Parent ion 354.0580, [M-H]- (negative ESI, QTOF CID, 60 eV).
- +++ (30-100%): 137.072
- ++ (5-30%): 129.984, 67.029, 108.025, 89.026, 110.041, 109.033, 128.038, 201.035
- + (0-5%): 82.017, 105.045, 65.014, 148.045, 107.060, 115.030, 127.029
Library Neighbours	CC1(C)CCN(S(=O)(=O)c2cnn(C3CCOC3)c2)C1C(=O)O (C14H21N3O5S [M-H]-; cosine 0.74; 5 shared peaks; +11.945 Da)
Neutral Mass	355.0638
Formula	C14H14FN3O5S
Fragments	137.072 C7H9N2O-, 129.984 C3H2N2O2S-, 110.041 C6H5FN-, 108.025 C6H3FN-, 107.060 C6H7N2-, 105.045 C6H5N2-, 67.029 C3H3N2-, 65.014 C3HN2-
Groups	carboxylic acid, aniline nitrogen, sulfonamide, benzene ring, pyrazole, aryl fluoride
Smiles	O=C(O)c1cc(NS(=O)(=O)c2cnn(C3CCOC3)c2)ccc1F
